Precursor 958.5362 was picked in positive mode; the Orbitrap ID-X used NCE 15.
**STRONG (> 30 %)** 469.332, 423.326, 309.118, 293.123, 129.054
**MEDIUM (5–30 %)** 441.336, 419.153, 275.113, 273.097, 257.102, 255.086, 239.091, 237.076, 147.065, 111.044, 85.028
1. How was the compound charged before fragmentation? [M+NH4]+
2. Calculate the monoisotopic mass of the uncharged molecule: 940.5032
3. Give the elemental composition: C48H76O18
4. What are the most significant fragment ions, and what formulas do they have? 469.332 C30H45O4+, 423.326 C29H43O2+, 309.118 C12H21O9+, 293.123 C12H21O8+, 129.054 C6H9O3+
5. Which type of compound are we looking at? Prenol lipids / Terpene glycosides
6. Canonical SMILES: O1C(C)C(OC2OC(C)C(O)C(O)C2O)C(O)C(O)C1OC1C(O)C(CO)OC(OC2CCC3(C)C(CCC4(C)C3CC=C3C5C(C)C(C)CCC5(C(=O)O)CCC34C(=O)O)C2(C)C)C1O
